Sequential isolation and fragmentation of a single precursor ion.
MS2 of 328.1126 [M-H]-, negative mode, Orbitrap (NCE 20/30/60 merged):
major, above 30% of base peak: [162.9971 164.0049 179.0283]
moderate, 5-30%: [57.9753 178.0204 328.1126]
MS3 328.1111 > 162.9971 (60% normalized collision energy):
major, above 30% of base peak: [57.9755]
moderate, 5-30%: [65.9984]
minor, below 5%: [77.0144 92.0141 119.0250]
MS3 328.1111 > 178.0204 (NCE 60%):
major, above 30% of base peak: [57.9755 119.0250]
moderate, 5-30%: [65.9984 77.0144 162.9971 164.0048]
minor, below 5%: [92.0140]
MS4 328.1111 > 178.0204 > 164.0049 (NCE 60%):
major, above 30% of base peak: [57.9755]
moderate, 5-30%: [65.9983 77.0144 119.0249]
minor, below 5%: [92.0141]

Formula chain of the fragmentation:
C17H18N3O2S- -(C10H15NO)-> C7H3N2OS-
C17H18N3O2S- -(C9H12NO)-> C8H6N2OS- -(CH2)-> C7H4N2OS-
Formula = C17H19N3O2S
Smiles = c1(C)cnc(CSc2nc3ccc(OC)cc3[nH]2)c(C)c1OC
Name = Ufiprazole
